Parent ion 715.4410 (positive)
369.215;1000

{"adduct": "[2M+Na]+", "neutral_mass": "346.2256", "formula": "C20H30N2O3", "instrument": "Bruker timsTOF Pro 2", "collision_energy": "40 eV", "ccs": "285.2"}
